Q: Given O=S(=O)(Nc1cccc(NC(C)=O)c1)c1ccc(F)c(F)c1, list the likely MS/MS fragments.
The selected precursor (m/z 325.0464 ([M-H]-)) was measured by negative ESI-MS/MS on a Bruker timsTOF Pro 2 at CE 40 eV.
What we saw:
107.062	46
113.021	9
129.016	10
148.065	22
149.072	100
176.983	13
219.074	38
325.048	23
